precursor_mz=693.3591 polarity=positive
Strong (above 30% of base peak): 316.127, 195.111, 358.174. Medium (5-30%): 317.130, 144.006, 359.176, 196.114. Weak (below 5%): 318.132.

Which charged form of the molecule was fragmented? [2M+Na]+
Calculate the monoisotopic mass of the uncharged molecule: 335.1845
What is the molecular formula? C17H25N3O4
Give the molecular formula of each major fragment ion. 358.174 C17H25N3NaO4+; 316.127 C14H19N3NaO4+; 195.111 C8H16N2NaO2+
Unsaturation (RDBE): 7
Molecular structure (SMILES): CNC(=O)C1(COC)CCCN1C(=O)c1cccnc1OC(C)C
Instrument: Bruker timsTOF Pro 2
Collision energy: 60 eV
Collision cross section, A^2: 252.7
